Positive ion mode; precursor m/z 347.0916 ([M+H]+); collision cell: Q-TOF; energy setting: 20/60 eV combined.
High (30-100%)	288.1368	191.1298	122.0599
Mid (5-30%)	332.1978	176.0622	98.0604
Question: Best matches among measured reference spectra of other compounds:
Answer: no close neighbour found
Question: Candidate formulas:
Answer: C11H18ClF3N4OS (+0.4 ppm), C9H21Cl2N6O2P (+0.7 ppm), C16H15ClN4O3 (+3.0 ppm), C9H17F3N6OS2 (-4.1 ppm), C17H10N6O3 (+8.3 ppm); 111 CHNOPSFCl formulas within 10 ppm
Question: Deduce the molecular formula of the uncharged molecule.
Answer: C16H15ClN4O3
Question: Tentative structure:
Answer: Cn1cc(OC2COCC2NC(=O)c2cc(C#N)ccc2Cl)cn1
Question: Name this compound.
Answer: 2-chloro-5-cyano-N-[(3S,4S)-4-[(1-methyl-1H-pyrazol-4-yl)oxy]oxolan-3-yl]benzamide
